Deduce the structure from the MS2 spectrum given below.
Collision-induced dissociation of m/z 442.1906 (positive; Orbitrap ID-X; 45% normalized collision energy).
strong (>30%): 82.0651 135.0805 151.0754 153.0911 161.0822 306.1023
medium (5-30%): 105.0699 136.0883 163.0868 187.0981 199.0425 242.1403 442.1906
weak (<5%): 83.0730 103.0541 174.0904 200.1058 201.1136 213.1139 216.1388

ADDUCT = [M+H]+
FORMULA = C22H27N5O3S
SMILES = c1(OC)cc(C)c(S(=O)(=O)N2CCC(c3nnc4ccc(C5CC5)nn34)CC2)cc1C
